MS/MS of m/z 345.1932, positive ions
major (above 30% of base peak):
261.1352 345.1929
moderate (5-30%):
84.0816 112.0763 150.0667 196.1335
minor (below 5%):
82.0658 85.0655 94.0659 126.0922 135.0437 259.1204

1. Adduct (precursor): [M+H]+
2. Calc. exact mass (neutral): 344.1848
3. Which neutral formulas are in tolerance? C15H31ClF2N2S (-1.5 ppm), C18H24N4O3 (+3.1 ppm), C12H26F2N4O5 (-3.5 ppm), C15H28ClF3N2O (+4.9 ppm), C13H30F2N4S2 (-6.0 ppm); 41 CHNOPSFCl formulas within 10 ppm
4. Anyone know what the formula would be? C18H24N4O3
5. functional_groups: amide; methoxy; pyridine; piperidine
6. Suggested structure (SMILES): COc1ncccc1-c1noc(C2CCN(C(=O)C(C)(C)C)CC2)n1
7. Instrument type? Bruker timsTOF Pro 2
8. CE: stepped 20/40/60 eV
9. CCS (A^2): 179.9
